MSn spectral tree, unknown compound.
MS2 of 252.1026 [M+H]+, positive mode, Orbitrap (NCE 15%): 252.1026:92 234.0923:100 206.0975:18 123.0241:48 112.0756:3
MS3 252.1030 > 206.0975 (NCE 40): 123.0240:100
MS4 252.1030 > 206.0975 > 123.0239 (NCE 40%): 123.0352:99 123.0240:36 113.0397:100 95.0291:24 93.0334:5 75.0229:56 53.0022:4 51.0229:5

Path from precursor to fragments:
C13H15FNO3+ -(CH2O2)-> C12H13FNO+ -(C5H9N)-> C7H4FO+
Formula: C13H14FNO3
Smiles: O=C(O)C1CCCN(C(=O)c2ccccc2F)C1
